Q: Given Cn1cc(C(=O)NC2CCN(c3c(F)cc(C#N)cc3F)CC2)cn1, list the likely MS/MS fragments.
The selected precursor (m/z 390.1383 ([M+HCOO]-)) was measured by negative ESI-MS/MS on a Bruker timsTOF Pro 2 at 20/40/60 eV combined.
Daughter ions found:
strong (>30%): 216.0932 344.1320
medium (5-30%): 138.0159 304.1184
weak (<5%): 81.0454 96.0451 160.0317 217.1006 304.1150
CCS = 194.0
